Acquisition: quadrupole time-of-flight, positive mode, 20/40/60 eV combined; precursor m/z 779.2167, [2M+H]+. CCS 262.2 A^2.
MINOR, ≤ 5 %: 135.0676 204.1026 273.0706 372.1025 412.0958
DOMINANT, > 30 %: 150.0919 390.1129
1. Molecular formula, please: C18H19N3O5S
2. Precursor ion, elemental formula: C36H39N6O10S2+
3. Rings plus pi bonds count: 11
4. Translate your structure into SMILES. COc1ccc(C)cc1N1CC(C(=O)NCc2nc(C(=O)O)cs2)CC1=O
